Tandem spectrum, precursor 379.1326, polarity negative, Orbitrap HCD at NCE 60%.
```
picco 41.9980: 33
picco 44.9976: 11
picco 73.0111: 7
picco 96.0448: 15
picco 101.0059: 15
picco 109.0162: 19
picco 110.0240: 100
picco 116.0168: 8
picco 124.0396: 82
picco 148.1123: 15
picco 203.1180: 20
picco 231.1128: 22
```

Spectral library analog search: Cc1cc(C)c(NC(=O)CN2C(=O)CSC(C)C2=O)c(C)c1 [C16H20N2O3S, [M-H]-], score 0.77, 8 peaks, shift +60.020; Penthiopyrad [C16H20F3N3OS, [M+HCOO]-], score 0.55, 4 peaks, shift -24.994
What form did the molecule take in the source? [M+HCOO]-
From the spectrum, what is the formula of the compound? C17H22N2O3S
For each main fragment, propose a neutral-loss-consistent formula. 231.1128 C13H15N2O2-, 203.1180 C12H15N2O-, 124.0396 C6H6NO2-, 110.0240 C5H4NO2-, 109.0162 C5H3NO2-, 101.0059 C4H5OS-, 96.0448 C5H6NO-, 41.9980 CNO-
Assigned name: N-(4-butylphenyl)-2-(2-methyl-3,5-dioxothiomorpholin-4-yl)acetamide
Putative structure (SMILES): CCCCc1ccc(NC(=O)CN2C(=O)CSC(C)C2=O)cc1
